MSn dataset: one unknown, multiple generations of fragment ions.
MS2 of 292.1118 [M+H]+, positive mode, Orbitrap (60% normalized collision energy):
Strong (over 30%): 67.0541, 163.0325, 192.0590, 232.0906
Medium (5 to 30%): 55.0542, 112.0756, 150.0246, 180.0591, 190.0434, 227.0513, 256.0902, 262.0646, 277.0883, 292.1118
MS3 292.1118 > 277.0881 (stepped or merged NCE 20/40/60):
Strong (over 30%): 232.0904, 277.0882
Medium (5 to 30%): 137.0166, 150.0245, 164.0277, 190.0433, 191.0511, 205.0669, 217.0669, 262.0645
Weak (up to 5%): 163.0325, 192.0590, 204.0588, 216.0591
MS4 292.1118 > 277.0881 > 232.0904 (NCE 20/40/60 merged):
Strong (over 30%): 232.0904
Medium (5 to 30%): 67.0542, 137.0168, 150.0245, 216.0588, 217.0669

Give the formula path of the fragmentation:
C14H18N3O2S+ -(CH3)-> C13H15N3O2S+ -(CHO2)-> C12H14N3S+
{"formula": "C14H17N3O2S", "smiles": "c1nc(N2CC(C)C(C(=O)O)C2)c2cc(CC)sc2n1"}
